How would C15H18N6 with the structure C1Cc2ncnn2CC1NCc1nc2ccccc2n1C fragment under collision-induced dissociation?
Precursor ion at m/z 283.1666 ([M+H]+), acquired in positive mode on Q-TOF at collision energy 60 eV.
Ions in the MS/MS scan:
mz,intensity
77.039,36
92.050,33
103.042,30
104.049,14
118.066,16
128.050,16
133.077,20
145.077,100
CCS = 161.7
